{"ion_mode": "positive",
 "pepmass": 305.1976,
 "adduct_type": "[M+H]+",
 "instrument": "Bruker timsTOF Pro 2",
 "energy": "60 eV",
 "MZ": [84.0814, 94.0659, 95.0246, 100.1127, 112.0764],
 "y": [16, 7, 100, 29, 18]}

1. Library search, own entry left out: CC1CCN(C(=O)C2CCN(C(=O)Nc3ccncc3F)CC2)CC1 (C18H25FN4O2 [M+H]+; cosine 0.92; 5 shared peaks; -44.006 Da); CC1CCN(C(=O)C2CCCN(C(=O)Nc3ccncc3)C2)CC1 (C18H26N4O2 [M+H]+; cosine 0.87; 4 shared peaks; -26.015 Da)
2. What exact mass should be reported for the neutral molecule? 304.1899
3. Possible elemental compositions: C16H24N4O2 (+1.3 ppm), C9H21FN10O (+6.4 ppm), C14H23F3N4 (+9.3 ppm); 12 CHNOPSFCl formulas within 10 ppm
4. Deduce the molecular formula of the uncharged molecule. C16H24N4O2
5. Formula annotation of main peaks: 112.0764 C6H10NO+, 100.1127 C6H14N+, 95.0246 C4H3N2O+, 94.0659 C6H8N+, 84.0814 C5H10N+
6. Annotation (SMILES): CC1CCN(C(=O)C2CCN(C(=O)c3cn[nH]c3)CC2)CC1
7. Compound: 4-methyl-1-[1-(1H-pyrazole-4-carbonyl)piperidine-4-carbonyl]piperidine
